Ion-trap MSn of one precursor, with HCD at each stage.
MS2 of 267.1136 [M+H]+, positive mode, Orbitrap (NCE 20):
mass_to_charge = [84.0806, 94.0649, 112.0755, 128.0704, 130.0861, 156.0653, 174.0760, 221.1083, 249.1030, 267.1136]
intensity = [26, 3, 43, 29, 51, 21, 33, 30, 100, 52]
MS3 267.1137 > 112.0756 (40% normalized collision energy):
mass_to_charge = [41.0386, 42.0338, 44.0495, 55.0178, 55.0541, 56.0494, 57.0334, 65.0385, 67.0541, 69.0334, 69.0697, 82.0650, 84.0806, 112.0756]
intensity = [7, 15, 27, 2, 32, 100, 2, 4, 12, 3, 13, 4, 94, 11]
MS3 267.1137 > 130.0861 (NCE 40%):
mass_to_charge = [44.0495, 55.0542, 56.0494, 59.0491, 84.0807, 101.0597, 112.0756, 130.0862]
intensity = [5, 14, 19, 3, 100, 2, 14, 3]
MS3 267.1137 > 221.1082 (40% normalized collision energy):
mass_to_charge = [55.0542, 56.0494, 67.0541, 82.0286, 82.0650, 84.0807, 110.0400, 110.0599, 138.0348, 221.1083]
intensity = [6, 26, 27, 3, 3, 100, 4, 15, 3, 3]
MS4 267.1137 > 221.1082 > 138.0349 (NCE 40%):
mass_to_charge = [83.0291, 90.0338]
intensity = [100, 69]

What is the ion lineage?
C13H16FN2O3+ -(C7H6FNO2)-> C6H10NO+
C13H16FN2O3+ -(C7H4FNO)-> C6H12NO2+
C13H16FN2O3+ -(CH2O2)-> C12H14FN2O+ -(C5H9N)-> C7H5FNO+
formula: C13H15FN2O3
smiles: O=C(O)C1CCCN(C(=O)Nc2ccccc2F)C1
